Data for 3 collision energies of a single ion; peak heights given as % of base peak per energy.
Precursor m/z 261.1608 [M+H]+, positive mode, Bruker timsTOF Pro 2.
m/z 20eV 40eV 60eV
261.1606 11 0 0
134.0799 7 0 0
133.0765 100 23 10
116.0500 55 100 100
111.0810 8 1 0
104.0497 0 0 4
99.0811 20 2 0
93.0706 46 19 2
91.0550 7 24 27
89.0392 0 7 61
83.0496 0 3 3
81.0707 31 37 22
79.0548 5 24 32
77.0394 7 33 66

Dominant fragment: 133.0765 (C8H9N2+) at low energy, 116.0500 (C8H6N+) at high energy.
FRAGMENTS	133.0765 C8H9N2+; 116.0500 C8H6N+; 99.0811 C6H11O+; 93.0706 C7H9+; 91.0550 C7H7+; 89.0392 C7H5+; 81.0707 C6H9+; 79.0548 C6H7+
FORMULA	C15H20N2O2
SMILES	N#Cc1cccc(CNC2(CCO)CCOCC2)c1
